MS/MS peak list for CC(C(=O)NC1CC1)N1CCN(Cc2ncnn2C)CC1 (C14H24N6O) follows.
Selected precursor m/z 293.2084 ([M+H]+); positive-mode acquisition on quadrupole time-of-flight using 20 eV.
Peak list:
#m/z,Int.
98.084,55
125.107,44
208.156,322
210.161,1000
293.209,454
CCS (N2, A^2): 169.5
